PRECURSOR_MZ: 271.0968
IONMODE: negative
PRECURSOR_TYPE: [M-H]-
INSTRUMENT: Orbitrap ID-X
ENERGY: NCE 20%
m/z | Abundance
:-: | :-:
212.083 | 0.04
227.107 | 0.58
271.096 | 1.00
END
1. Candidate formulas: C9H13FN6O3 (+2.8 ppm), C16H16O4 (-2.9 ppm), C9H21FN2O2S2 (+4.5 ppm); 13 CHNOPSFCl formulas within 5 ppm
2. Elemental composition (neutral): C16H16O4
3. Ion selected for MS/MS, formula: C16H15O4-
4. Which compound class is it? Stilbenes
5. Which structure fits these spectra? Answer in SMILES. c1(CCc2cc(OC)cc(O)c2C(=O)O)ccccc1
